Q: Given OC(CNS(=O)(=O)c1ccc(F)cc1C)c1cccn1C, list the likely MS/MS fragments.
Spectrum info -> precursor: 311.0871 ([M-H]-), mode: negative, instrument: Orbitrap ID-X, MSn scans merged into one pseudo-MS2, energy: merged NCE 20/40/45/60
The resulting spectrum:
ABUNDANT (30-100%): [109.0457 [C7H6F-] 173.0073 [C7H6FO2S-] 188.0183 [C7H7FNO2S-] 311.0861 [C14H16FN2O3S-]]
LESS ABUNDANT (5-30%): [61.9705 [NOS-] 63.9623 [O2S-] 77.9654 [NO2S-] 78.9733 [HNO2S-] 79.9811 [H2NO2S-] 89.0396 [C7H5-] 124.0566]
LOW ABUNDANCE (0-5%): [64.9700 [HO2S-] 125.0407 212.0183 [C9H7FNO2S-] 230.0286]
